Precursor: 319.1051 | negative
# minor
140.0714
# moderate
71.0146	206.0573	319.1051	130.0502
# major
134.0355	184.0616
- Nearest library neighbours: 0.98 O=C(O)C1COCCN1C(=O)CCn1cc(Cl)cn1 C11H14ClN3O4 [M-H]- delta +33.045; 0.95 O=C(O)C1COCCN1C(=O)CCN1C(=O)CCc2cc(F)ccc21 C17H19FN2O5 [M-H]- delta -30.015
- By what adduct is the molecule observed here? [M-H]-
- Neutral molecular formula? C14H16N4O5
- Assigned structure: n1(CCC(=O)N2CCOCC2C(=O)O)nc2ccccn2c1=O
- MS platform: Bruker timsTOF Pro 2
- Energy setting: 20 eV
- CCS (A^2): 175.0
